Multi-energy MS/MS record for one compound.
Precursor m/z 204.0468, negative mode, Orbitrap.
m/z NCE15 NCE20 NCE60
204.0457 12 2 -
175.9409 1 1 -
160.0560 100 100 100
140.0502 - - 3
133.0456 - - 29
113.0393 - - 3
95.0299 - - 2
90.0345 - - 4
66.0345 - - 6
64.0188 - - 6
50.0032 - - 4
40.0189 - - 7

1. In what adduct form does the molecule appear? [M-H]-
2. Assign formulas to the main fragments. 160.0560 C10H7FN-
3. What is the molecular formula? C11H8FNO2
4. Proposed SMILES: O=C(O)c1c[nH]cc1-c1ccc(F)cc1
